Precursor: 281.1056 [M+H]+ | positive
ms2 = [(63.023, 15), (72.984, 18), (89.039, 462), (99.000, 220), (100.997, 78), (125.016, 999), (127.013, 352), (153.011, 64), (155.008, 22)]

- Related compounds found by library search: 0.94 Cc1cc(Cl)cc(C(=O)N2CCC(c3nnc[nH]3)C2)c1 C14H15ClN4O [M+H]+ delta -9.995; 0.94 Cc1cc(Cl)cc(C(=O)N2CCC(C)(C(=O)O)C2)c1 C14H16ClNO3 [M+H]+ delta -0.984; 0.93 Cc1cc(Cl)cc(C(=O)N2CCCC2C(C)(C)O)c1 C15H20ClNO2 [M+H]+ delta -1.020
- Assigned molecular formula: C14H17ClN2O2
- Rings/DBs: 7
- What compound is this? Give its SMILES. Cc1c(Cl)cccc1C(=O)NCC1CCCC(=O)N1
- Which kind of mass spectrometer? Bruker timsTOF Pro 2
- Collision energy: 60 eV
- Collision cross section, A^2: 167.7
